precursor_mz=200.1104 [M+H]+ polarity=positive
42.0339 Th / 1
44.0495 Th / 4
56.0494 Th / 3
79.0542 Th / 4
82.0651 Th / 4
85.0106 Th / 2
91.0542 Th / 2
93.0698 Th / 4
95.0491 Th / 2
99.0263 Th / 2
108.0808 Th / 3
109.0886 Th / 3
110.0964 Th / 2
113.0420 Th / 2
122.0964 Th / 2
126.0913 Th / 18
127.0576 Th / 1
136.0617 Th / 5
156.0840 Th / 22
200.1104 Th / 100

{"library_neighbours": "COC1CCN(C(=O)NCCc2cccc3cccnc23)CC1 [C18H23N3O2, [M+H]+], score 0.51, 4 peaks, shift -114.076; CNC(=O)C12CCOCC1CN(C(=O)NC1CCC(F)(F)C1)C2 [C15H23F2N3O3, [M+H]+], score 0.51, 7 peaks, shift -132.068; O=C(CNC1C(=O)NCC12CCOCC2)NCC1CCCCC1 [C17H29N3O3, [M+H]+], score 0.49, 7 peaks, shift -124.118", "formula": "C10H17NOS", "rdbe": "3", "groups": "tertiary amine; thioether; piperidine", "smiles": "C1(C)OC2(CS1)CN1CCC2CC1", "name": "Cevimeline", "instrument": "Orbitrap ID-X, MSn scans merged into one pseudo-MS2", "collision_energy": "stepped or merged NCE 15/20/40/60"}
